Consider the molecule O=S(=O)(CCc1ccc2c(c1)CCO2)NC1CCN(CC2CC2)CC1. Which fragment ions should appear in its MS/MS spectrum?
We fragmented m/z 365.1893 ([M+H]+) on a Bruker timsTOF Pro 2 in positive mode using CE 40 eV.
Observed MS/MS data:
82.066=3.4
84.081=47.1
91.055=6.3
96.081=2.1
107.050=2.9
110.097=9.9
119.086=7.6
129.071=2.3
132.057=2.9
136.114=2.2
138.128=100.0
147.081=96.6
159.082=3.2
201.128=3.7
365.192=6.3
CCS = 183.5
